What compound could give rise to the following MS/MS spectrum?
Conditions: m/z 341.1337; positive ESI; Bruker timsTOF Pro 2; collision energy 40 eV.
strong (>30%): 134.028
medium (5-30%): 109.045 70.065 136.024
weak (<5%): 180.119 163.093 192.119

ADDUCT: [M+H]+
NEUTRAL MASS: 340.1257
PRECURSOR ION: C16H22FN2O3S+
FRAGMENTS: 134.028 C4H8NO2S+, 109.045 C7H6F+, 70.065 C4H8N+
DIAGNOSTIC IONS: 109.045 = fluorobenzyl; 70.065 = pyrrolinium (proline/pyrrolidine immonium)
FORMULA: C16H21FN2O3S
RDBE: 7
GROUPS: amide, sulfonamide, benzene ring, pyrrolidine, aryl fluoride
SMILES: O=C(CN1CCCS1(=O)=O)N1CCCC1Cc1cccc(F)c1
